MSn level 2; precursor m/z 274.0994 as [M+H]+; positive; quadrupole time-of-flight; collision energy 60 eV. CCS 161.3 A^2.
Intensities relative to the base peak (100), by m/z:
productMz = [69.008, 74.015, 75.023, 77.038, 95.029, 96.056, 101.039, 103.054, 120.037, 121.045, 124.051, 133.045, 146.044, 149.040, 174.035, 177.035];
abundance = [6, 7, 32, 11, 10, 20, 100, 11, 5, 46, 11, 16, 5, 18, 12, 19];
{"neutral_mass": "273.0914", "precursor_ion": "C14H13FN3O2+", "fragments": "177.035 C10H6FO2+; 149.040 C9H6FO+; 121.045 C8H6F+; 101.039 C8H5+; 96.056 C4H6N3+", "diagnostic_ions": "77.038 = phenyl", "formula": "C14H12FN3O2", "rdbe": "10", "groups": "amide, benzene ring, furan, pyrazole, aryl fluoride", "smiles": "Cc1c(C(=O)Nc2ccn(C)n2)oc2ccc(F)cc12"}
